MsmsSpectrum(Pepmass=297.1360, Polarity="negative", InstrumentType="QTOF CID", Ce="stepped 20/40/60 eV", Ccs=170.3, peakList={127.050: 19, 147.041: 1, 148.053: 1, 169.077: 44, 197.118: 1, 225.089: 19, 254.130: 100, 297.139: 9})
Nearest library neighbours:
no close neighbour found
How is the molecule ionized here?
[M-H]-
Exact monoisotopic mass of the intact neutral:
298.1430
Possible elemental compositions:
C16H18N4O2 (+1.0 ppm), C13H27FO2S2 (-1.3 ppm), C14H23N2O3P (-4.5 ppm), C15H23ClN2O2 (-5.1 ppm), C12H26O6S (-5.8 ppm); 27 CHNOPSFCl formulas within 10 ppm
Predicted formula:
C16H18N4O2
Annotated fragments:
254.130 C15H16N3O-; 169.077 C11H9N2-; 127.050 C5H7N2O2-
Which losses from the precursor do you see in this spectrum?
CHNO (isocyanic acid) to 254.130
Ring/double-bond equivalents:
10
Predicted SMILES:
CCN(CC(N)=O)C(=O)c1cnc(-c2ccccc2)nc1C
Proposed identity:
2-[N-ethyl-1-(4-methyl-2-phenylpyrimidin-5-yl)formamido]acetamide
